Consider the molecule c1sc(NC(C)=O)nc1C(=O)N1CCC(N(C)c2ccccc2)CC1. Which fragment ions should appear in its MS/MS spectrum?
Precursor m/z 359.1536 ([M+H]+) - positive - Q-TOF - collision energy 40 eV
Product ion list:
> 126.9967/29
> 169.0073/100
> 171.0035/6
> 198.0338/2
> 210.0696/2
Ion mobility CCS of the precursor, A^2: 180.5
